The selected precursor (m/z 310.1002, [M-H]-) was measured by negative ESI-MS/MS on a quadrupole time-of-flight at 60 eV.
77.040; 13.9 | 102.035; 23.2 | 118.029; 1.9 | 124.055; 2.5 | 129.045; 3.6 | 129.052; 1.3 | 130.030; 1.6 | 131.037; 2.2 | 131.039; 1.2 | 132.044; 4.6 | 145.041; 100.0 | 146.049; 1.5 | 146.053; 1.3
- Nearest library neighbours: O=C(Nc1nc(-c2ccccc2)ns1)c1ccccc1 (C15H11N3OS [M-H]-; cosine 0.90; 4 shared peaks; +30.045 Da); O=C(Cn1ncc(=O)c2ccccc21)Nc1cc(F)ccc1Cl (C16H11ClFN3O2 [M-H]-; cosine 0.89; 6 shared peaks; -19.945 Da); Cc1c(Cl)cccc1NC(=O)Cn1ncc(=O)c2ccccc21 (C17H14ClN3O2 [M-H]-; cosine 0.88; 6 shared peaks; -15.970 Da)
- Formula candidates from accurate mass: C17H14FN3O2 (+1.5 ppm), C17H17N3OS (-5.6 ppm), C12H23ClNO4P (+6.9 ppm); 39 CHNOPSFCl formulas within 10 ppm
- Suggest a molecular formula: C17H14FN3O2
- State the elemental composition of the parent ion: C17H13FN3O2-
- Fragment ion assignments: 145.041 C8H5N2O-; 132.044 C8H6NO-; 129.045 C8H5N2-; 102.035 C7H4N-; 77.040 C6H5-
- Annotation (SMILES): Cc1cccc(NC(=O)Cn2ncc(=O)c3ccccc32)c1F
